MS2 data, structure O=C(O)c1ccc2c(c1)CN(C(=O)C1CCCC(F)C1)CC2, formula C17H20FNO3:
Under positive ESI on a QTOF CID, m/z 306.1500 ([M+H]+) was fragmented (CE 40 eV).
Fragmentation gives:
mz,intensity,formula
79.056,110,
81.071,571,C6H9+
115.055,161,C6H8FO+
117.070,409,C9H9+
142.066,999,C10H8N+
160.076,615,C10H10NO+
186.056,215,
204.066,470,C11H10NO3+
